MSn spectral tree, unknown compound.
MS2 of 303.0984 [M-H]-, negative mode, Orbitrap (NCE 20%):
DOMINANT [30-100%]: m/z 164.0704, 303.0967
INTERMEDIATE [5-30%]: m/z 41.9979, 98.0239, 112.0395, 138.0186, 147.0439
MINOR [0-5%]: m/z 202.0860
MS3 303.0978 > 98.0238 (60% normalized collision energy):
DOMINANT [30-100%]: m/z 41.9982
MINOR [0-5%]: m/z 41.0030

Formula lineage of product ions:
C15H15N2O5- -(C11H11NO3)-> C4H4NO2-
1. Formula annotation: C15H16N2O5
2. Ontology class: Organic acids and derivatives / Carboxylic acids and derivatives
3. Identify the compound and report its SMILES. c1cccc(CC(NC(=O)CCc2cc(=O)[nH]o2)C(=O)O)c1
